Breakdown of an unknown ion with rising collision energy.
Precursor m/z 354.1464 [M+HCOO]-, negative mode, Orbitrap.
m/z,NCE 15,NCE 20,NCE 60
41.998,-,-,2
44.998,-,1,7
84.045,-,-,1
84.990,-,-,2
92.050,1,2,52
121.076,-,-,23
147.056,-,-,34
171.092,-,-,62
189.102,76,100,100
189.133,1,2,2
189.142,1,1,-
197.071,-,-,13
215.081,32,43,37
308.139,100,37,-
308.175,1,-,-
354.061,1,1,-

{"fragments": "308.139 C18H18N3O2-, 197.071 C12H9N2O-, 171.092 C11H11N2-, 147.056 C8H7N2O-, 121.076 C7H9N2-, 92.050 C6H6N-", "formula": "C18H19N3O2", "smiles": "Cc1c(NC(=O)Nc2ccccc2)cccc1NC(=O)C1CC1"}
